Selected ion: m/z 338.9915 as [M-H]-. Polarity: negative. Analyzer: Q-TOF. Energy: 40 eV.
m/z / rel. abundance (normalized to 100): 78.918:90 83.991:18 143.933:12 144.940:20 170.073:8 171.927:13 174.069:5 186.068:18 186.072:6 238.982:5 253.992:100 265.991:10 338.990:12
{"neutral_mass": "339.9993", "fragments": "253.992 C9H9BrN3O-, 238.982 C9H8BrN2O-, 171.927 C4HBrN2O-, 144.940 C3H2BrN2-, 143.933 C3HBrN2-, 83.991 C3H2NS-, 78.918 Br-", "formula": "C12H13BrN4OS", "rdbe": "8", "groups": "amide, piperidine, pyrazole, thiazole, aryl bromide", "name": "1-(4-bromo-1H-pyrazole-5-carbonyl)-2-(1,3-thiazol-2-yl)piperidine", "smiles": "O=C(c1[nH]ncc1Br)N1CCCCC1c1nccs1"}
